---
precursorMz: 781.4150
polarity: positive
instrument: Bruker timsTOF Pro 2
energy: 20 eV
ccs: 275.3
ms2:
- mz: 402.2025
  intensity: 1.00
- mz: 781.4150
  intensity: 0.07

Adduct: [2M+Na]+
Neutral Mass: 379.2121
Formula: C20H25N7O
